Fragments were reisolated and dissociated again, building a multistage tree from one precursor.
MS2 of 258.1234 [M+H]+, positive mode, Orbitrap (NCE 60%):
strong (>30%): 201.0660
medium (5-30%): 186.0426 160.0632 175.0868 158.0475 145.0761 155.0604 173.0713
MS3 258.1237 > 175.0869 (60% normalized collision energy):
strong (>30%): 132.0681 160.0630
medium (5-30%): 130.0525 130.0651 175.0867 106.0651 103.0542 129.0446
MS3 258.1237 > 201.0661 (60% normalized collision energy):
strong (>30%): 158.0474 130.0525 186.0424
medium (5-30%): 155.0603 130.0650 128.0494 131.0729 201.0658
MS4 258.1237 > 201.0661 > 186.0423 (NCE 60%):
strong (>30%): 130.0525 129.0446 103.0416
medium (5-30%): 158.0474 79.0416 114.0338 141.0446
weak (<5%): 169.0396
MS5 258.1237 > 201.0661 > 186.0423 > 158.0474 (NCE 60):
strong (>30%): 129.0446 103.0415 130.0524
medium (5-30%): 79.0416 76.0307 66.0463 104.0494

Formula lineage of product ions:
C14H16N3O2+ -(C4H5NO)-> C10H11N2O+
C14H16N3O2+ -(C3H7N)-> C11H9N2O2+ -(CH3)-> C10H6N2O2+ -(CO)-> C9H6N2O+
formula	C14H15N3O2
smiles	Cn1c(=O)ccc2ccc(NC(=O)NC3CC3)cc21
